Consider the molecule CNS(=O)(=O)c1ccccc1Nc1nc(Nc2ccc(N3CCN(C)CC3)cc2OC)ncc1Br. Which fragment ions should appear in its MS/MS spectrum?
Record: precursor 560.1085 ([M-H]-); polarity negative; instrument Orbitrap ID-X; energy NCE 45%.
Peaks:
78.9185   1.00,
205.1212   0.03,
230.1168   0.08,
245.1398   0.06,
371.1614   0.06,
372.1691   0.10,
400.1883   0.10,
451.0858   0.05,
452.0948   0.07,
453.1032   0.07,
465.1592   0.07,
480.1806   0.04,
544.0772   0.05
